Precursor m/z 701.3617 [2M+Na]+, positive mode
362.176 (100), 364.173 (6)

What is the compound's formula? C18H29NO3S. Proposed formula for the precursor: C36H58N2NaO6S2+. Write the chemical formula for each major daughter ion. 362.176 C18H29NNaO3S+. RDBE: 5. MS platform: Bruker timsTOF Pro 2. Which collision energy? 20 eV. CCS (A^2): 253.8.
